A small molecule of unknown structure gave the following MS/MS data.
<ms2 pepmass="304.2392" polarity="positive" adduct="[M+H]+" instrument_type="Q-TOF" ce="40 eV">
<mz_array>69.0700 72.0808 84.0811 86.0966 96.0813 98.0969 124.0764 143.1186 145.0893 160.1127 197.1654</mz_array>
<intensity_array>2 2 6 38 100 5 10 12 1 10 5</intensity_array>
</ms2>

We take [M+H]+, so the intact neutral weighs 304.2392 - 1.0073 = 303.2319 Da.
Within 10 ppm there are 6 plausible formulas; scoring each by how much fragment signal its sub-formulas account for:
C15H30FN3O2 -0.9 ppm, 89%
C18H29N3O +2.8 ppm, 100%
C15H33N3OS -8.3 ppm, 89%
Assigned: C18H29N3O; ppm error +2.8; rings + double bonds 6.
Explained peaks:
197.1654 C11H21N2O+, loss of C7H9N
160.1127 C11H14N+, loss of C7H16N2O
143.1186 C7H15N2O+, loss of C11H15N
124.0764 C7H10NO+, loss of C11H20N2
96.0813 C6H10N+, loss of C12H20N2O
86.0966 C5H12N+, loss of C13H18N2O
84.0811 C5H10N+, loss of C13H20N2O; tetrahydropyridinium (piperidine type)
Which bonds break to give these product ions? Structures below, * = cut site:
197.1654 *C1CCN(CC(=O)NCC(C)C)CC1
124.0764 *C(=O)CN1CCC(*)CC1
96.0813 *CN1CCC(*)CC1
86.0966 *C1CCN(*)CC1
Compound: Cc1ccccc1NC1CCN(CC(=O)NCC(C)C)CC1; Formula: C18H29N3O
